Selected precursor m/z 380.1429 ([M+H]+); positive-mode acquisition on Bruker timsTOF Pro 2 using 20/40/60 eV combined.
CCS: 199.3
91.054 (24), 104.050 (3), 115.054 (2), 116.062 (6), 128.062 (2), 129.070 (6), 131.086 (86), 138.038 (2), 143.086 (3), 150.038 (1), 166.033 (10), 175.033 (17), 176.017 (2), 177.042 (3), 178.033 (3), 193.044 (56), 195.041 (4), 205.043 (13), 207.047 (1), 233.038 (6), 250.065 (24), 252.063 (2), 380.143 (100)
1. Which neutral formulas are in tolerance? C21H21N3O2S (+0.5 ppm), C18H19F6NO (-3.9 ppm), C13H28F2NO5PS (-9.9 ppm); 113 CHNOPSFCl formulas within 10 ppm
2. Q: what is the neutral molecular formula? C21H21N3O2S
3. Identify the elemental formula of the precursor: C21H22N3O2S+
4. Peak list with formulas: 193.044 C9H9N2OS+, 131.086 C10H11+, 91.054 C7H7+
5. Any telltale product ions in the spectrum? 91.054 = benzyl/tropylium
6. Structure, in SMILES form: O=C(COc1ncnc2sc3c(c12)CCC3)NC1CCCc2ccccc21
